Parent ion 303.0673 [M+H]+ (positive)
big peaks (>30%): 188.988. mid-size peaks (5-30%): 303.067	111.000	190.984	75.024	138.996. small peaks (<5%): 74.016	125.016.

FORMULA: C13H16Cl2N2O2
PRECURSOR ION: C13H17Cl2N2O2+
GROUPS: amide; methoxy; tertiary amine; benzene ring; pyrrolidine; aryl chloride
SMILES: COc1cc(Cl)c(CN2CCC(C(N)=O)C2)cc1Cl
INSTRUMENT: Bruker timsTOF Pro 2
COLLISION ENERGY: 20/40/60 eV combined
